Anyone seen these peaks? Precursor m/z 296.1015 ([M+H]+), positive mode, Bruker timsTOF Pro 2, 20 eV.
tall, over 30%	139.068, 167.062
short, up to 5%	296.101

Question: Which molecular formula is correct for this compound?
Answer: C14H12F3N3O
Question: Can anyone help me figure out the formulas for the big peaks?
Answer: 167.062 C8H8FN2O+
Question: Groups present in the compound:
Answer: amide, benzene ring, pyridine, aryl fluoride
Question: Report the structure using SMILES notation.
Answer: CN(CC(=O)Nc1cc(F)cc(F)c1)c1ncccc1F
